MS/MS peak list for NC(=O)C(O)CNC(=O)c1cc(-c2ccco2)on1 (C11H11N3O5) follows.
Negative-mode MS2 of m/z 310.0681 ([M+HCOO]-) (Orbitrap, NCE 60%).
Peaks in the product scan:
MZ:44.998 | y:14; MZ:64.019 | y:3; MZ:65.998 | y:100 | annotation:C3NO-; MZ:67.018 | y:11 | annotation:C4H3O-; MZ:78.034 | y:2; MZ:90.034 | y:5 | annotation:C6H4N-; MZ:92.014 | y:2; MZ:134.024 | y:40 | annotation:C7H4NO2-
